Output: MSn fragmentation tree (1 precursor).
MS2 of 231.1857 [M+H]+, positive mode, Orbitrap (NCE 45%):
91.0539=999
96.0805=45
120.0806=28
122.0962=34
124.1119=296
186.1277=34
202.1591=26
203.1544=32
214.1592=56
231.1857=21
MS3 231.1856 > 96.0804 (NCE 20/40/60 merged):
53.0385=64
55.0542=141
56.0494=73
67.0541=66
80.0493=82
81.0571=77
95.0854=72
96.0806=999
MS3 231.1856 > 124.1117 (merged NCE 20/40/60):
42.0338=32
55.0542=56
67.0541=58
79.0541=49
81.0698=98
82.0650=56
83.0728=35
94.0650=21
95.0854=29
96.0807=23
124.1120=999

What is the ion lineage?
C15H23N2+ -(C9H13N)-> C6H10N+
C15H23N2+ -(C7H9N)-> C8H14N+
1. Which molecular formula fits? C15H22N2
2. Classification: Benzylpiperidines
3. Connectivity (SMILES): c1ccc(CN2CCCCC23CCNC3)cc1
